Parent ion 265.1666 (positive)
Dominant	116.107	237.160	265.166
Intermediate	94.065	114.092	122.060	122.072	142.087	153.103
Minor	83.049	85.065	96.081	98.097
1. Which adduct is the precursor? [M+H]+
2. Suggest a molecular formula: C13H20N4O2
3. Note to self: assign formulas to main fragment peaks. 142.087 C7H12NO2+; 122.072 C6H8N3+; 116.107 C6H14NO+; 114.092 C6H12NO+; 94.065 C6H8N+
4. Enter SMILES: CN(CC1CCCO1)C(=O)C1CCc2[nH]nnc2C1
5. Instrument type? Bruker timsTOF Pro 2
6. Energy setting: 20 eV
7. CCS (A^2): 163.1
